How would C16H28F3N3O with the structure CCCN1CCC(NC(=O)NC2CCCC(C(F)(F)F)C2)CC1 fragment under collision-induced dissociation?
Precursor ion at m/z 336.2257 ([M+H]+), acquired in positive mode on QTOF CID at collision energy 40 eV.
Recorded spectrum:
336.226,"3" [C16H29F3N3O+]
277.153,"2" [C13H20F3N2O+]
169.134,"27" [C9H17N2O+]
143.155,"6" [C8H19N2+]
131.068,"2" [C7H9F2+]
126.128,"100" [C8H16N+]
124.113,"3" [C8H14N+]
98.098,"4" [C6H12N+]
84.082,"6" [C5H10N+]
